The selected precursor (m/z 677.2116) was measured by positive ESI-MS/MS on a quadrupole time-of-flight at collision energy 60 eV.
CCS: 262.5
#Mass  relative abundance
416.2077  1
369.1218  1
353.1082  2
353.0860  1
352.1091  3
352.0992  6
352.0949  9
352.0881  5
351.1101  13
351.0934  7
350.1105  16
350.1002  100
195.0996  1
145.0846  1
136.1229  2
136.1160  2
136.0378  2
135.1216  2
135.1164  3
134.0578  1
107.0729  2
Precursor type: [2M+Na]+. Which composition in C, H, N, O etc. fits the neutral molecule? C16H19F2NO2S. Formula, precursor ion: C32H38F4N2NaO4S2+. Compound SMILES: O=S(=O)(NC12CC3CC(CC(C3)C1)C2)c1ccc(F)c(F)c1. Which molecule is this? N-(adamantan-1-yl)-3,4-difluorobenzene-1-sulfonamide.
